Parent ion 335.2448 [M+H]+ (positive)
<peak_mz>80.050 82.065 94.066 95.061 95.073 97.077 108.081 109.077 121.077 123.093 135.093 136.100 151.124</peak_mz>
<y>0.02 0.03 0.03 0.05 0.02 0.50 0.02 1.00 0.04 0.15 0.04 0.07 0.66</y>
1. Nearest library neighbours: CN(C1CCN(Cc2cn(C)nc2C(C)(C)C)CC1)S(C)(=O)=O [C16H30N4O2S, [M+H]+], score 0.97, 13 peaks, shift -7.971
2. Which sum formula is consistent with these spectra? C18H30N4O2
3. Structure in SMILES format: Cn1cc(CN2CCN(C(=O)C3CCCO3)CC2)c(C(C)(C)C)n1
4. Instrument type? Bruker timsTOF Pro 2
5. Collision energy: 60 eV
6. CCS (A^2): 188.0
